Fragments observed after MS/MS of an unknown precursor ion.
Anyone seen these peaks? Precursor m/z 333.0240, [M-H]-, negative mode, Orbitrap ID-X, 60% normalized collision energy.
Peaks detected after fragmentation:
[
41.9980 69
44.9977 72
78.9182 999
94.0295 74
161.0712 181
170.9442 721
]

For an [M-H]- ion, the uncharged species has mass 333.0240 + 1.0073 = 334.0313 Da.
The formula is C15H15BrN2O2 (-1.2 ppm, RDBE 9).
Major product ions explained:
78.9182 Br-, loss of C15H14N2O2; bromide
41.9980 CNO-, loss of C14H14BrNO; cyanate
So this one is 2-(4-bromophenoxy)-2-methyl-N-(3-pyridinyl)propanamide, C15H15BrN2O2, with SMILES CC(C)(Oc1ccc(Br)cc1)C(=O)Nc1cccnc1.
